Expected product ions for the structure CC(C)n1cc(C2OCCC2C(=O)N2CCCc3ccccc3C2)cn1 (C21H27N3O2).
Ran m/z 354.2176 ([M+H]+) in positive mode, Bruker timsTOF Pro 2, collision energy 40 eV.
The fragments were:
<pre>
MZ=105.070|INT=1000
MZ=131.086|INT=276
MZ=146.097|INT=70
MZ=174.092|INT=40
MZ=312.171|INT=118
MZ=354.216|INT=36
</pre>
CCS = 183.0
